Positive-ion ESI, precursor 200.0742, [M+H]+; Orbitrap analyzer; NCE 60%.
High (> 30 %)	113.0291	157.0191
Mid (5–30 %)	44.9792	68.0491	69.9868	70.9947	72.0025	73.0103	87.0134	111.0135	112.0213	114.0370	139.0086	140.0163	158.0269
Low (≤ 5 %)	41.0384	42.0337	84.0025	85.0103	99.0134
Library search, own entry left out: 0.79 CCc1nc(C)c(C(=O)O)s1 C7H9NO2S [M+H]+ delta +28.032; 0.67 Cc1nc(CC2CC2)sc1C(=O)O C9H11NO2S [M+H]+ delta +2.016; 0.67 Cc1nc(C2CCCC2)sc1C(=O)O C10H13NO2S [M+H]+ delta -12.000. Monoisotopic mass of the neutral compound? 199.0667. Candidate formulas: C7H7F2N5 (-0.1 ppm), C9H13NO2S (+1.1 ppm), C6H14FNO3S (-4.6 ppm). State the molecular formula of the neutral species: C9H13NO2S. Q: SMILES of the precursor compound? Cc1nc(CC(C)C)sc1C(=O)O.
